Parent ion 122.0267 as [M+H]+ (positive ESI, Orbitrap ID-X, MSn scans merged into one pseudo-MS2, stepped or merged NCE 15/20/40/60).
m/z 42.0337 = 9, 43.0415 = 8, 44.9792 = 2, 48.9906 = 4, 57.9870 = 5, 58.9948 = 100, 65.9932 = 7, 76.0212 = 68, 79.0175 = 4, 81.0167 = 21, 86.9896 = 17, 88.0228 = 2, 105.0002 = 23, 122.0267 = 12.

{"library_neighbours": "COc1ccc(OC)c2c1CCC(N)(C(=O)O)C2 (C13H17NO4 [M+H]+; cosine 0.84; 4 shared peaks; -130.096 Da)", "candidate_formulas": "C3H7NO2S (-2.7 ppm)", "formula": "C3H7NO2S", "precursor_ion": "C3H8NO2S+", "fragments": "105.0002 C3H5O2S+, 76.0212 C2H6NS+, 58.9948 C2H3S+", "neutral_losses": "H3N (ammonia) to 105.0002, CH2O2 (formic acid (or H2O + CO)) to 76.0212", "np_class": "Amino acids and Peptides / Small peptides", "smiles": "NC(CS)C(=O)O", "name": "L-cysteine", "reported_from": "Homo sapiens, Escherichia coli and others"}
